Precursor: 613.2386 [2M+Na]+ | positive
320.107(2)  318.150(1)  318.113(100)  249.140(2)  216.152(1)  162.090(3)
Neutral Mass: 295.1242
Formula: C15H21NO3S
Rdbe: 6
Smiles: C1CCC(NC(=O)CCS(=O)(=O)c2cccc(C)c2)C1
Instrument: Bruker timsTOF Pro 2
Collision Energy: 60 eV
Ccs: 251.2
